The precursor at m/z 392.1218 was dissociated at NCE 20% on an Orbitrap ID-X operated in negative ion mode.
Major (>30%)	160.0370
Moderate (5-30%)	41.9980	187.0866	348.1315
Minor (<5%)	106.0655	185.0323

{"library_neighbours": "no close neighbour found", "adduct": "[M-H]-", "formula": "C19H18F3N3O3", "smiles": "N(CC1CN(c2ccc(C)cc2)C(=O)O1)C(=O)Nc1ccccc1C(F)(F)F"}
